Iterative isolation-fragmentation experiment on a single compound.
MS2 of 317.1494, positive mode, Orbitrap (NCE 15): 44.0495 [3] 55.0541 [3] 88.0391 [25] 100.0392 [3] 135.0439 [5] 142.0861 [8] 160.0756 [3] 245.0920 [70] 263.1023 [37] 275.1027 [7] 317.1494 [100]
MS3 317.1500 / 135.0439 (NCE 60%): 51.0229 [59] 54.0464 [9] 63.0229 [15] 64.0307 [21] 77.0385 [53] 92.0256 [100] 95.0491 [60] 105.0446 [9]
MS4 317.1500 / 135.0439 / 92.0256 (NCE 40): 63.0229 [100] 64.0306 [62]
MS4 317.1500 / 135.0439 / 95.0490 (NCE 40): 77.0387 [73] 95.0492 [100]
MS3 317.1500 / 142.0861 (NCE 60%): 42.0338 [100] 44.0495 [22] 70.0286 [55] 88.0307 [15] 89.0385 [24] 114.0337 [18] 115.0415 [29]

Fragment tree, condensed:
C17H21N2O4+, minus C10H9NO2 gives C7H12NO2+
Adduct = [M+H]+
Formula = C17H20N2O4
Smiles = COc1ccccc1-c1cc(C(=O)N2CCOCCC2C)no1
